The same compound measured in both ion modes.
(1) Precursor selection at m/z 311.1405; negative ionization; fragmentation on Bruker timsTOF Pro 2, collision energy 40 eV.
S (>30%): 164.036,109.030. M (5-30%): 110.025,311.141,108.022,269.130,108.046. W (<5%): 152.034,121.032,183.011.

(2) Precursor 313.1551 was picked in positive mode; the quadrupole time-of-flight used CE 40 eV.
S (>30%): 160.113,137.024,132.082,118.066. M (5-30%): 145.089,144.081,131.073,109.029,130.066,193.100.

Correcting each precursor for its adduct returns 312.1478 from 311.1405 as [M-H]-; 312.1478 from 313.1551 as [M+H]+.
formula	C18H20N2O3
fragments	from the [M-H]- precursor, 269.130 C16H17N2O2-, 164.036 C8H6NO3-, 109.030 C6H5O2-, 108.046 C6H6NO-, 108.022 C6H4O2-
smiles	CN1CCC(CNC(=O)c2cc(O)cc(O)c2)c2ccccc21
name	3,5-dihydroxy-N-[(1-methyl-1,2,3,4-tetrahydroquinolin-4-yl)methyl]benzamide
